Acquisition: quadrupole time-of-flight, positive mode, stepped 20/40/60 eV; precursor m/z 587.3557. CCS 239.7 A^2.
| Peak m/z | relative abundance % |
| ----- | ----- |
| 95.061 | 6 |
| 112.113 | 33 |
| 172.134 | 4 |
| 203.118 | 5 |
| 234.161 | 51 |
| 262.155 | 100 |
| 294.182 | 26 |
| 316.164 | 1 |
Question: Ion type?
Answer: [2M+H]+
Question: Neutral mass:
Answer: 293.1739
Question: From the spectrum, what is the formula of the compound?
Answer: C15H23N3O3
Question: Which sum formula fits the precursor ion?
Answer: C30H47N6O6+
Question: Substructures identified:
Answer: ester; amide; methoxy; pyrazole
Question: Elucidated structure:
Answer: COC(=O)C1(N(C)C(=O)Cc2cc(C)[nH]n2)CCCCC1
